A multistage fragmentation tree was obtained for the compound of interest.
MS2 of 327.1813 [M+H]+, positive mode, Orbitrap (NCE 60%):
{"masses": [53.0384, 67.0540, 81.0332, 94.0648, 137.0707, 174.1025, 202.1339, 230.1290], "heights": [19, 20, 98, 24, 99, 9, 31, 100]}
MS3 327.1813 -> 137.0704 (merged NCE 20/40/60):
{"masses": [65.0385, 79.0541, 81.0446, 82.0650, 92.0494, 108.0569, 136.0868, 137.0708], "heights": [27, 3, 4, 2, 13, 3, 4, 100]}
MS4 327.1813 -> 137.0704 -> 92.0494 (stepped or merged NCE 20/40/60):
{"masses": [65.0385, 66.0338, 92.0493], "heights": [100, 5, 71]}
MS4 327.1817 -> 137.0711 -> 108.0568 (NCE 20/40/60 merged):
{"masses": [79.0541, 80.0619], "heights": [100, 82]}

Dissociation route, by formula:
C18H23N4O2+ -(C11H14N2O)-> C7H9N2O+ -(CH3NO)-> C6H6N+
C18H23N4O2+ -(C11H14N2O)-> C7H9N2O+ -(HN2)-> C7H8O+
FORMULA: C18H22N4O2
SMILES: O=C(NCc1ccco1)C1CCCN(c2cc3c(nn2)CCC3)C1
